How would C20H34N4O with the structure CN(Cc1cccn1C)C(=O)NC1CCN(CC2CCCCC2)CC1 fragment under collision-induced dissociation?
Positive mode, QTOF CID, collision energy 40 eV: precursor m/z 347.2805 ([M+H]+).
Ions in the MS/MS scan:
high | 223.1812 [C13H23N2O+]
mid | 94.0656 [C6H8N+], 127.0872 [C6H11N2O+]
low | 84.0810 [C5H10N+], 97.1017 [C7H13+], 98.0970 [C6H12N+], 180.1751 [C12H22N+]
